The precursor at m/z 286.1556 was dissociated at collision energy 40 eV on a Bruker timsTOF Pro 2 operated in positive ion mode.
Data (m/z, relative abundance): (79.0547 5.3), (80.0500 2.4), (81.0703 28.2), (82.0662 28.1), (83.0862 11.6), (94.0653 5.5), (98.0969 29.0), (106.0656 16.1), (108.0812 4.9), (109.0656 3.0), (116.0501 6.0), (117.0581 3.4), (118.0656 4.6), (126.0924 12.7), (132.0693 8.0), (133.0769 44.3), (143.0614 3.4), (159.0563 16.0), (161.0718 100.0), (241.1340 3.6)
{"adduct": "[M+H]+", "formula": "C16H19N3O2", "groups": "amide; primary amine; benzene ring", "smiles": "NC1CCCCC1C(=O)Nc1ccc(-c2cnco2)cc1", "name": "rac-(1R,2S)-2-amino-N-[4-(1,3-oxazol-5-yl)phenyl]cyclohexane-1-carboxamide"}
